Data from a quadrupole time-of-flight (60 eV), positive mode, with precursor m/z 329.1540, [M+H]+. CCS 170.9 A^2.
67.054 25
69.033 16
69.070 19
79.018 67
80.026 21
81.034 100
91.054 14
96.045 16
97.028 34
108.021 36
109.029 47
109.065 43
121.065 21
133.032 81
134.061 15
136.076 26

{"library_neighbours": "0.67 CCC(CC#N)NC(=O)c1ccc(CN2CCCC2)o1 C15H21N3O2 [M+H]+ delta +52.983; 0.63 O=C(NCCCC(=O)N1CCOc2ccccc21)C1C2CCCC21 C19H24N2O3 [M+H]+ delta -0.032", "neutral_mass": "328.1457", "formula": "C15H24N2O4S", "fragments": "133.032 C5H9O2S+, 81.034 C5H5O+, 79.018 C5H3O+", "name": "5-[(diethylamino)methyl]-N-[(1,1-dioxo-1lambda6-thiolan-3-yl)methyl]furan-2-carboxamide", "smiles": "CCN(CC)Cc1ccc(C(=O)NCC2CCS(=O)(=O)C2)o1"}
